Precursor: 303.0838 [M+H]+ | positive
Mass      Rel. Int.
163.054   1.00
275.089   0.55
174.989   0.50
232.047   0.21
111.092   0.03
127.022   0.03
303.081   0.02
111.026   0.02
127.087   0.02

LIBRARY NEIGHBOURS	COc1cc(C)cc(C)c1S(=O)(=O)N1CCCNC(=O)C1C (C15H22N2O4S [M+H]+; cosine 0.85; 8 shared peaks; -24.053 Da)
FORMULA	C12H18N2O3S2
FRAGMENTS	275.089 C11H19N2O2S2+, 174.989 C6H7O2S2+, 163.054 C5H11N2O2S+
SMILES	Cc1cc(C)c(S(=O)(=O)N2CCCNC(=O)C2C)s1
INSTRUMENT	Bruker timsTOF Pro 2
COLLISION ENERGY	20 eV
CCS	163.6
